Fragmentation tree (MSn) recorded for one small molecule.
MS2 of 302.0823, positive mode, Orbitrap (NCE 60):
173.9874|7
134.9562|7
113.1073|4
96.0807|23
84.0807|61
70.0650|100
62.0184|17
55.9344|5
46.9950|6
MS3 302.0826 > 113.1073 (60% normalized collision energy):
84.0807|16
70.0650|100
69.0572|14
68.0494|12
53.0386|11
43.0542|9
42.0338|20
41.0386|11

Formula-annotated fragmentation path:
C13H18Cl2N3O+ -(C7H5Cl2NO)-> C6H13N2+
1. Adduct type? [M+H]+
2. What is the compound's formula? C13H17Cl2N3O
3. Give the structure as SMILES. Clc1ccc(Cl)cc1NC(=O)CN1CCC(CN)C1
